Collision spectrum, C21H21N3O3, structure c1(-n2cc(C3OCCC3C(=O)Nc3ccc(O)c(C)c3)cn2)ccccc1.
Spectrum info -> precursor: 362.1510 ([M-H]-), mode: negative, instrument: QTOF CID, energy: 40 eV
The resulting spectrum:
134.025(100),
183.092(86),
362.150(79),
121.054(54),
213.104(29),
107.038(22),
195.094(19),
347.127(10),
148.042(10),
211.049(7),
156.080(6),
107.050(4)
